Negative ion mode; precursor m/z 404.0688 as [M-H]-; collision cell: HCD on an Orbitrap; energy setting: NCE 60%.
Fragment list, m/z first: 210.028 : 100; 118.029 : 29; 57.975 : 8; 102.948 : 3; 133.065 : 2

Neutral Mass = 405.0759
Candidate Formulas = C19H14F3N3O2S (+0.5 ppm), C18H13F2N3O6 (-2.9 ppm), C20H17ClFNO5 (-4.6 ppm); 105 CHNOPSFCl formulas within 5 ppm
Formula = C19H14F3N3O2S
Precursor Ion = C19H13F3N3O2S-
Rdbe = 13
Smiles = CC1(C)C(=O)N(c2ccc(C#N)c(C(F)(F)F)c2)C(=S)N1c1ccc(O)cc1
